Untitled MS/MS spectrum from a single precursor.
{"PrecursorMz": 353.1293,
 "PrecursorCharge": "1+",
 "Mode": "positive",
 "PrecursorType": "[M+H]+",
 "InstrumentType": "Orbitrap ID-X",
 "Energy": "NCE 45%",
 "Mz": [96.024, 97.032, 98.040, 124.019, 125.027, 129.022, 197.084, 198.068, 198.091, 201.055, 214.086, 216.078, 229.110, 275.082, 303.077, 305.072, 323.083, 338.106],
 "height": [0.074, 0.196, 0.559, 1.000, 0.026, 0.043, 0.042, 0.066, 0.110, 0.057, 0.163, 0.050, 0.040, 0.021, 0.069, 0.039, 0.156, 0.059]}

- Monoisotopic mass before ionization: 352.1223
- Elemental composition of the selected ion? C20H18FN2O3+
- Major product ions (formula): 323.083 C18H12FN2O3+, 214.086 C13H12NO2+, 124.019 C6H3FNO+, 98.040 C5H5FN+, 97.032 C5H4FN+
- Annotate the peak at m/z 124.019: C6H3FNO+
- Fragment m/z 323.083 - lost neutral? C2H6
- What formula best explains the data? C20H17FN2O3
- RDBE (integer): 13
- Substructures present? amide; methoxy; benzene ring; pyridine; aryl fluoride
- Candidate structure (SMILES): COc1ccc(OC)c(-c2ccc(NC(=O)c3ccncc3F)cc2)c1
- Annotated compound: Synta66
